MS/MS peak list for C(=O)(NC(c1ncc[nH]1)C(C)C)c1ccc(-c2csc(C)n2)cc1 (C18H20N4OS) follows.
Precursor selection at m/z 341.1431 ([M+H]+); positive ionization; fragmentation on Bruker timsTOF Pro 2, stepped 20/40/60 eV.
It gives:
ion 108.0687: 16 = C6H8N2+, ion 123.0922: 88 = C7H11N2+, ion 133.0110: 12, ion 174.0376: 60 = C10H8NS+, ion 176.0533: 11 = C10H10NS+, ion 202.0327: 100 = C11H8NOS+, ion 219.0592: 44 = C11H11N2OS+, ion 341.1439: 40 = C18H21N4OS+
